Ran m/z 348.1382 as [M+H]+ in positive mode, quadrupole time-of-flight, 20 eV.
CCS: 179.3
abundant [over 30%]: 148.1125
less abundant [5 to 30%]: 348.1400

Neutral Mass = 347.1304
Formula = C17H21N3O3S
Smiles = S(N)(=O)(=O)c1cccc(NC(=O)C(C)Nc2cc(C)ccc2C)c1
